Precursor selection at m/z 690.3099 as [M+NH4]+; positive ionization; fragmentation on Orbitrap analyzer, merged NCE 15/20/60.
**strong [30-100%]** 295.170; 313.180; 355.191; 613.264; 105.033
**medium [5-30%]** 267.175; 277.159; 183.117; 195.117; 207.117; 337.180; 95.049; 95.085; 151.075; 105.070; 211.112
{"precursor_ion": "C35H48NO13+", "fragments": "613.264 C33H41O11+; 151.075 C9H11O2+; 105.033 C7H5O+; 95.085 C7H11+; 95.049 C6H7O+", "diagnostic_ions": "105.033 = benzoyl", "formula": "C35H44O13", "groups": "ester, ketone, alcohol, benzene ring", "smiles": "CC(=O)OC1C2(O)CC(C)C(OC(=O)c3ccccc3)C2C(OC(=O)CO)C2(OC(C)=O)CC3C(=O)C(C)(C)CC3C1(C)C2OC(C)=O"}
